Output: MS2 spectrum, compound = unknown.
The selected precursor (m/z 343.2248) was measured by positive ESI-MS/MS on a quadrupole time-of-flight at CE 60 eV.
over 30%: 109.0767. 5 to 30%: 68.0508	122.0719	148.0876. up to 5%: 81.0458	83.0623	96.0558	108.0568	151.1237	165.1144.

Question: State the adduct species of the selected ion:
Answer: [M+H]+
Question: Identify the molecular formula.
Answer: C18H26N6O
Question: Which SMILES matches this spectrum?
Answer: Cc1nn(C(C)C)c(C)c1CC(=O)N1CCN(c2cccnn2)CC1
Question: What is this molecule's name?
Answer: 2-[3,5-dimethyl-1-(propan-2-yl)-1H-pyrazol-4-yl]-1-[4-(pyridazin-3-yl)piperazin-1-yl]ethan-1-one
